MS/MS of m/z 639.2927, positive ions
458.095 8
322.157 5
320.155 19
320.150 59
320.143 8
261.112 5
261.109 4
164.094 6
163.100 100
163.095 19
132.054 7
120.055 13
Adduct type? [2M+H]+. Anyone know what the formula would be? C18H17N5O. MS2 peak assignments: 320.150 C18H18N5O+; 163.100 C8H11N4+; 132.054 C7H6N3+; 120.055 C6H6N3+. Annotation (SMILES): CN(Cc1nnc2ccccn12)C(=O)Cc1c[nH]c2ccccc12. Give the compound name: 2-(1H-indol-3-yl)-N-methyl-N-({[1,2,4]triazolo[4,3-a]pyridin-3-yl}methyl)acetamide. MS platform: Bruker timsTOF Pro 2. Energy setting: 40 eV. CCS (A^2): 236.1.
